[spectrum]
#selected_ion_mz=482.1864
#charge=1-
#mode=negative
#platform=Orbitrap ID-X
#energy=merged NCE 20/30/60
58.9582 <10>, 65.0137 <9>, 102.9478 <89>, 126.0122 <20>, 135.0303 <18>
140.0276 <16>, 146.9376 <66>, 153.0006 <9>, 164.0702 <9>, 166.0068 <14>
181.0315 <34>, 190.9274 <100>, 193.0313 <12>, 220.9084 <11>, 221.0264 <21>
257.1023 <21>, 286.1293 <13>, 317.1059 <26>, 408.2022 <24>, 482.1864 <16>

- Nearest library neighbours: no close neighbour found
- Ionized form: [M-H]-
- Formulas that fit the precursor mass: C24H29N5O4S (-0.7 ppm), C29H29ClF3N (-0.8 ppm), C14H30ClF4N9OS (+3.7 ppm); 125 CHNOPSFCl formulas within 5 ppm
- From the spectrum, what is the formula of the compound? C24H29N5O4S
- Suggested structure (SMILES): CCOC(=O)c1ccc(NC(=O)CSc2cc(N3CCC(C(=O)NC4CC4)CC3)ncn2)cc1
- Proposed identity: ETHYL 4-[2-({6-[4-(CYCLOPROPYLCARBAMOYL)PIPERIDIN-1-YL]PYRIMIDIN-4-YL}SULFANYL)ACETAMIDO]BENZOATE
